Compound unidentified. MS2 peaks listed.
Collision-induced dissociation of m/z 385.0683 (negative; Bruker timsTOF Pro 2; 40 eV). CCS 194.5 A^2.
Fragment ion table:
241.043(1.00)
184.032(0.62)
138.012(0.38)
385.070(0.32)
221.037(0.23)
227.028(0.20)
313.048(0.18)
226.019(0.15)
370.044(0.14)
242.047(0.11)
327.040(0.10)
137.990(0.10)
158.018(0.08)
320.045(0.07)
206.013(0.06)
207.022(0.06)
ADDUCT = [M-H]-
FORMULA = C16H16F2N2O5S
SMILES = CCOC(=O)c1sc(NC(=O)c2ccc(OC(F)F)c(OC)c2)nc1C
